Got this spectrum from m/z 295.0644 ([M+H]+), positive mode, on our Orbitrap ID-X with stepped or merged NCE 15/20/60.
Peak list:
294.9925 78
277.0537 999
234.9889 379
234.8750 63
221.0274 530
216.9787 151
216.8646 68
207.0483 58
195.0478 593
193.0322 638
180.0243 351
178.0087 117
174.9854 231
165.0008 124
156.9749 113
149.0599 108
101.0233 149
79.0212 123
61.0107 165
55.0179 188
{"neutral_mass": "294.0562", "precursor_ion": "C14H15O5S+", "fragments": "277.0537 C14H13O4S+; 195.0478 C10H11O2S+; 193.0322 C10H9O2S+", "neutral_losses": "H2O (water) to 277.0537", "formula": "C14H14O5S", "rdbe": "8", "class": "1-benzothiophenes", "groups": "carboxylic acid, ketone, methoxy, benzene ring, thiophene", "smiles": "COc1cc2cc(C(=O)CCC(=O)O)sc2cc1OC", "name": "MSA-2"}
